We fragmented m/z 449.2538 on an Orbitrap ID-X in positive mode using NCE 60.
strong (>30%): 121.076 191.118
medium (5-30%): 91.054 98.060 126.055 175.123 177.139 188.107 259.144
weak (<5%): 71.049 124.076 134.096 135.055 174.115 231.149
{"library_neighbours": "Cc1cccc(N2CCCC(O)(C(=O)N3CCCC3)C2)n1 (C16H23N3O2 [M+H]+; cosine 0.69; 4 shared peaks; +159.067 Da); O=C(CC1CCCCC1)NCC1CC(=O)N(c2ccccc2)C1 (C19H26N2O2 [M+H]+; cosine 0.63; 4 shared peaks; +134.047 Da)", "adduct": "[M+H]+", "candidate_formulas": "C21H33ClN8O (-0.1 ppm), C26H32N4O3 (-2.0 ppm), C23H33FN4O4 (-4.6 ppm); 60 CHNOPSFCl formulas within 5 ppm", "formula": "C26H32N4O3", "fragments": "191.118 C11H15N2O+; 175.123 C11H15N2+; 126.055 C6H8NO2+; 121.076 C7H9N2+; 91.054 C7H7+", "name": "2-METHYL-N-(3-{4-[4-(3-METHYLPHENYL)PIPERAZINE-1-CARBONYL]-2-OXOPYRROLIDIN-1-YL}PHENYL)PROPANAMIDE", "smiles": "Cc1cccc(N2CCN(C(=O)C3CC(=O)N(c4cccc(NC(=O)C(C)C)c4)C3)CC2)c1"}
